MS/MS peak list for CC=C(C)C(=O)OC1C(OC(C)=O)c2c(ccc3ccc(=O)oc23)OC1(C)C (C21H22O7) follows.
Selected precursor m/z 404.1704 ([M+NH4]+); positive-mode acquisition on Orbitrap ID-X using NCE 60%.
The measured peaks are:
(55.0539,100.0%)
(83.0487,48.7%)
(227.0701,16.9%)
(199.0748,2.9%)
(171.0800,2.4%)
(199.0385,2.3%)
